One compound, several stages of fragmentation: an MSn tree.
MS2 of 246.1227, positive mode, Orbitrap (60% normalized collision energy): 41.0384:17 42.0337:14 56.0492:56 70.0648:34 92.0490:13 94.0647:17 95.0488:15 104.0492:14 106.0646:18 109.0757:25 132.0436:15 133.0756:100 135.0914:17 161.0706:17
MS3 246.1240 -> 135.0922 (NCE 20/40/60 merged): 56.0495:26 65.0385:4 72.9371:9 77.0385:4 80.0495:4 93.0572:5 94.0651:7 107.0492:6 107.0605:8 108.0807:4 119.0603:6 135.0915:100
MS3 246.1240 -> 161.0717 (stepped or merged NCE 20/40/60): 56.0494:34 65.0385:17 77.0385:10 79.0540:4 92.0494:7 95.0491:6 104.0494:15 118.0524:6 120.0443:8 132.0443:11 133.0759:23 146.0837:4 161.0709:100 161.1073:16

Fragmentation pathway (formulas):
C13H16N3O2+ -(C5H5NO2)-> C8H11N2+
C13H16N3O2+ -(C4H7NO)-> C9H9N2O+
Ionized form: [M+H-H2O]+
Suggest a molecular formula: C13H17N3O3
Assigned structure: Cc1c(C2C(C(=O)O)CC(=O)N2C2CC2)cnn1C
